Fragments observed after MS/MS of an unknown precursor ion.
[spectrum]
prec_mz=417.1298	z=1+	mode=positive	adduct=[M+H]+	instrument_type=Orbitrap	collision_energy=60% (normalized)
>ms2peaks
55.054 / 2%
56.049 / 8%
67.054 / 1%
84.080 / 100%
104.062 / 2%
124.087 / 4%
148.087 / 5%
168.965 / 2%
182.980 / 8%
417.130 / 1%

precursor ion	C20H26BrN4O+
formula	C20H25BrN4O
groups	amide, benzene ring, piperidine, pyrimidine, aryl bromide
smiles	Cc1cnc(N(C)C2CCCN(C(=O)CCc3ccccc3Br)C2)nc1
name	3-(2-bromophenyl)-1-{3-[methyl(5-methylpyrimidin-2-yl)amino]piperidin-1-yl}propan-1-one
